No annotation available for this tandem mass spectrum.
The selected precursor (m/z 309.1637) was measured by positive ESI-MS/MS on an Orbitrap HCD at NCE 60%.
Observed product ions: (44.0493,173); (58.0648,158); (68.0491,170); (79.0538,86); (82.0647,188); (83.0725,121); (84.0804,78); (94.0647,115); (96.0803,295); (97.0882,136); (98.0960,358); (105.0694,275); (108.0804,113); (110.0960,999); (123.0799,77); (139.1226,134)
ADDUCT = [M+H]+
NEUTRAL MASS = 308.1558
PRECURSOR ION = C16H25N2O2S+
FORMULA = C16H24N2O2S
SMILES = Cc1ccc(S(=O)(=O)N2CC3CCN(C)CC3C2)c(C)c1
